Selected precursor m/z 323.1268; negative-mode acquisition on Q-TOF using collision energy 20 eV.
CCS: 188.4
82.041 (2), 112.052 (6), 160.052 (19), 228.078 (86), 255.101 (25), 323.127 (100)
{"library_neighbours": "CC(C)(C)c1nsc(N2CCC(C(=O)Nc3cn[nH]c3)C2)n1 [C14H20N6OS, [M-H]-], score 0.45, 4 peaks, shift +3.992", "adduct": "[M-H]-", "candidate_formulas": "C16H16N6O2 (+1.9 ppm), C15H21ClN4O2 (-3.8 ppm), C18H22F2OS (-5.8 ppm), C14H15F3N6 (+9.4 ppm); 52 CHNOPSFCl formulas within 10 ppm", "formula": "C16H16N6O2", "rdbe": "12", "name": "3-(5-cyclopropyl-1,2,4-oxadiazol-3-yl)-N-[(5-methyl-1H-1,2,4-triazol-3-yl)methyl]benzamide", "smiles": "c1(C)nc(CNC(=O)c2cccc(-c3noc(C4CC4)n3)c2)n[nH]1"}
